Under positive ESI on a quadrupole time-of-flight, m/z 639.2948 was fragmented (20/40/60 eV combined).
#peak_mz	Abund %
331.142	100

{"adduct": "[2M+Na]+", "formula": "C19H20N2O2", "fragments": "331.142 C19H20N2NaO2+"}
